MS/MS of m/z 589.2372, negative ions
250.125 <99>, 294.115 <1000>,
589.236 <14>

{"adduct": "[2M-H]-", "formula": "C15H18FNO4", "rdbe": "7", "smiles": "O=C(O)c1cc(NC(=O)C(O)C2CCCCC2)ccc1F", "instrument": "Bruker timsTOF Pro 2", "collision_energy": "20 eV", "ccs": "235.2"}
